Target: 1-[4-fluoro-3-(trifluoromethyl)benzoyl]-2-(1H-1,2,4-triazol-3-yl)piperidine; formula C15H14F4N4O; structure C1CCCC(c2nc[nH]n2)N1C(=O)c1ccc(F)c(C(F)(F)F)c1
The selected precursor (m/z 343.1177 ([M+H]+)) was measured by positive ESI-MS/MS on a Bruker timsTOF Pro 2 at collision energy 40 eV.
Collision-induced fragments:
large (above 30% of base peak): 191.013 [C8H3F4O+]. medium (5-30%): 136.088, 163.017. small (below 5%): 84.082 [C5H10N+].
Ion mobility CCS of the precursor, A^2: 175.2
